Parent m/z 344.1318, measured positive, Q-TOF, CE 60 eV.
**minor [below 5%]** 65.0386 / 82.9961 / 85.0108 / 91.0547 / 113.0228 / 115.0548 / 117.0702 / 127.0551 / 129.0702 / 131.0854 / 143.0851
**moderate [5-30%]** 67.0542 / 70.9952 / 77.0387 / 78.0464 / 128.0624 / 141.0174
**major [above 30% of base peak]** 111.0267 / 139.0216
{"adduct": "[M+H]+", "neutral_mass": "343.1242", "formula": "C19H21NO3S", "groups": "carboxylic acid; amide; benzene ring; piperidine; thiophene", "smiles": "c1ccccc1C1(C(=O)O)CCN(C(=O)c2cc(C)sc2C)CC1", "name": "1-(2,5-dimethylthiophene-3-carbonyl)-4-phenylpiperidine-4-carboxylic acid"}
